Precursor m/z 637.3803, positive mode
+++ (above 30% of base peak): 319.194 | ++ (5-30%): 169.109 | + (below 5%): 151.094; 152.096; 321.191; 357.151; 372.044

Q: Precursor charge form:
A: [2M+H]+
Q: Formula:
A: C17H23FN4O
Q: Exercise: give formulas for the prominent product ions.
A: 169.109 C7H13N4O+
Q: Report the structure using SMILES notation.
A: O=C(NC(c1ccccc1F)C(C)C)c1nnn(C(C)C)c1C
Q: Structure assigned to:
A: N-[1-(2-fluorophenyl)-2-methylpropyl]-5-methyl-1-(propan-2-yl)-1H-1,2,3-triazole-4-carboxamide
Q: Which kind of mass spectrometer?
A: Bruker timsTOF Pro 2
Q: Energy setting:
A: 20 eV
Q: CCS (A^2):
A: 244.3
